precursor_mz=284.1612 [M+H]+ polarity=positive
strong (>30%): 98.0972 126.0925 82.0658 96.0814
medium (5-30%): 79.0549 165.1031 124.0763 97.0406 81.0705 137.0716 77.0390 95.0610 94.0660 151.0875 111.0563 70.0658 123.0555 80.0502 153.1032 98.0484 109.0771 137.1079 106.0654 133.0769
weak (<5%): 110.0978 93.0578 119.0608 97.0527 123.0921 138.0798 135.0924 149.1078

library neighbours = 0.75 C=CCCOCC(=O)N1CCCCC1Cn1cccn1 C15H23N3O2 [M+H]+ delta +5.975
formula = C13H21N3O4
smiles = CCOCC1CCCCN1C(=O)Cn1nc(C)oc1=O
instrument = Bruker timsTOF Pro 2
collision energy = 60 eV
ccs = 161.9
